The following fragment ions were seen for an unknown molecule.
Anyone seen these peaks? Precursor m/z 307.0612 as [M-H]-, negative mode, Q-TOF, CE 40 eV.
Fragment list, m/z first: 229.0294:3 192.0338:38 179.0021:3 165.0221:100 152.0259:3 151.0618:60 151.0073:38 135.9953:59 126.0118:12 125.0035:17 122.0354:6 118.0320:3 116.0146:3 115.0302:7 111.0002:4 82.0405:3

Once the [M-H]- adduct is accounted for, M = 307.0612 + 1.0073 = 308.0685 Da.
Formula: C13H13ClN4O3, +2.8 ppm, RDBE 9 (one of 75 candidates at 10 ppm).
Interpreting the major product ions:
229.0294 C11H6ClN4-, loss of C2H6O3
192.0338 C9H7ClN3-, loss of C4H5NO3
151.0618 C6H7N4O-, loss of C7H5ClO2
111.0002 C6H4Cl-, loss of C7H8N4O3
Substructure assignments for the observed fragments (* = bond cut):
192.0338 *c1nn(-c2cccc(Cl)c2)nc1C
151.0618 *C(C)NC(=O)c1nn(*)nc1C
111.0002 *c1cccc(Cl)c1
Our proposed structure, Cc1nn(-c2cccc(Cl)c2)nc1C(=O)NC(C)C(=O)O, matches the formula C13H13ClN4O3.
